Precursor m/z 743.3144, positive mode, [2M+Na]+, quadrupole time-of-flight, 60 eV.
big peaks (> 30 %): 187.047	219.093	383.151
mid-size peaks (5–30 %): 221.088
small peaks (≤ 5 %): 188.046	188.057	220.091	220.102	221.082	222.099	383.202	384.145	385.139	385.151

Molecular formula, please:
C18H24N4O2S
What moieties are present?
methoxy; urea; pyridine; piperidine; thiazole
Propose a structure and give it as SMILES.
CCc1csc(C2CCCN(C(=O)NCc3cccc(OC)n3)C2)n1
